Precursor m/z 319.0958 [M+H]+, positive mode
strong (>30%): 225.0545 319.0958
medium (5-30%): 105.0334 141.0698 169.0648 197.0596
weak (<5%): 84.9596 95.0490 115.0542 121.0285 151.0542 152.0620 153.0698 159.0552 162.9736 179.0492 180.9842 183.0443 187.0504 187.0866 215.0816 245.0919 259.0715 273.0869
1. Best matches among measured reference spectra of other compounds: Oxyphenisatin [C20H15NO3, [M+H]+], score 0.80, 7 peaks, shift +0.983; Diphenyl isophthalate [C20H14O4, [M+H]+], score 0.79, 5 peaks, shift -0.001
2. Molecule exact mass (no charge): 318.0892
3. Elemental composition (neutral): C20H14O4
4. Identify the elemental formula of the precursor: C20H15O4+
5. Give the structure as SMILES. O=C1OC(c2ccc(O)cc2)(c2ccc(O)cc2)c2ccccc21
6. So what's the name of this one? phenolphthalein
7. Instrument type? Orbitrap ID-X
8. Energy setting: merged NCE 20/30/60
